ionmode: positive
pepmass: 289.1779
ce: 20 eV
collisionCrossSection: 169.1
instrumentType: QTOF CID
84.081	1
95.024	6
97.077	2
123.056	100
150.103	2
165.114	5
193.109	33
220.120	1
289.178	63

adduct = [M+H]+
formula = C14H20N6O
smiles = CCn1cc(C(=O)N2CCCCC2c2n[nH]c(C)n2)cn1
name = 1-(1-ethyl-1H-pyrazole-4-carbonyl)-2-(5-methyl-1H-1,2,4-triazol-3-yl)piperidine
